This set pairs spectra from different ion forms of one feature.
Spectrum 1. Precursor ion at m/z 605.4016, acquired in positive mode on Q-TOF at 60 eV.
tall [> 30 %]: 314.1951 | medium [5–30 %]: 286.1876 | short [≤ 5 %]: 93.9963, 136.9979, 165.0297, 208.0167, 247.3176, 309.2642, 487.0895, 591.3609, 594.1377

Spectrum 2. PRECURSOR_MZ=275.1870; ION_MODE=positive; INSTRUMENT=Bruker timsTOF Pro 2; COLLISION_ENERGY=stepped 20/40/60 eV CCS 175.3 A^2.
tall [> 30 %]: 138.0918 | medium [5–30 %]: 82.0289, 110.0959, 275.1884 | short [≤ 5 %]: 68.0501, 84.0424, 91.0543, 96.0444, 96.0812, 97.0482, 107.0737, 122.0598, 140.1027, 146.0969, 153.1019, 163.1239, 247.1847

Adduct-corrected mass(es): 291.2062 from 605.4016 as [2M+Na]+, 291.2063 from 275.1870 as [M+H-NH3]+.
{"formula": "C15H25N5O", "fragments": "from the [M+H-NH3]+ precursor, 138.0918 C8H12NO+, 110.0959 C7H12N+, 82.0289 C4H4NO+, 68.0501 C4H6N+", "smiles": "CC(C)(C)c1nc(Cn2cc(C(N)C(C)(C)C)nn2)co1", "name": "1-{1-[(2-tert-butyl-1,3-oxazol-4-yl)methyl]-1H-1,2,3-triazol-4-yl}-2,2-dimethylpropan-1-amine"}
